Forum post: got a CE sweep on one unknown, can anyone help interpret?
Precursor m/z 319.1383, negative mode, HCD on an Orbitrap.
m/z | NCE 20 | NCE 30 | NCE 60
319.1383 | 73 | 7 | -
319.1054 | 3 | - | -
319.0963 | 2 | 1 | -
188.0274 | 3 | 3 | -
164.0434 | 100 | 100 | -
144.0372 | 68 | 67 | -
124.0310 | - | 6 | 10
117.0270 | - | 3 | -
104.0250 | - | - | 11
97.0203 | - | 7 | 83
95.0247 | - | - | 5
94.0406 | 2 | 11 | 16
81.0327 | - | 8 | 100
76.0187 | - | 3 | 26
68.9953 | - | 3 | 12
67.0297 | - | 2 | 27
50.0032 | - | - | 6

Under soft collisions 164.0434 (C5H5F3N3-) leads; under hard collisions 81.0327 (C3H3N3-) leads.
1. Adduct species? [M-H]-
2. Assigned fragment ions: 164.0434 C5H5F3N3-; 144.0372 C5H4F2N3-; 124.0310 C5H3FN3-; 104.0250 C5H2N3-; 94.0406 C4H4N3-; 81.0327 C3H3N3-; 76.0187 C5H2N-; 68.9953 CF3-
3. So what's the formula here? C13H19F3N4O2
4. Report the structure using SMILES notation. CC1(C)CC(NC(=O)Nc2cnn(CC(F)(F)F)c2)CCO1
